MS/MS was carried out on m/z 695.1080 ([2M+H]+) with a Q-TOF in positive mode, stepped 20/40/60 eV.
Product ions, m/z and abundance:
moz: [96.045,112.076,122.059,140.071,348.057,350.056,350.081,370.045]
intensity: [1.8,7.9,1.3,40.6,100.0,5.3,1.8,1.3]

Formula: C16H14ClN3O2S
Smiles: n1oc(C2CCN(C)C(=O)C2)nc1-c1sc2ccccc2c1Cl
Name: 4-[3-(3-chloro-1-benzothiophen-2-yl)-1,2,4-oxadiazol-5-yl]-1-methylpiperidin-2-one
